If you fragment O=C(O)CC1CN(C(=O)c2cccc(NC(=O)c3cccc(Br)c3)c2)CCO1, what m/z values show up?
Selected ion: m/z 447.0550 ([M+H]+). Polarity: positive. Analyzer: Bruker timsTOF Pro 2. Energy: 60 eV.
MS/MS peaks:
+ (up to 5%): m/z 245.992	273.986
++ (5 to 30%): m/z 154.950	167.074	168.058	195.068	255.976	301.982
+++ (over 30%): m/z 182.945
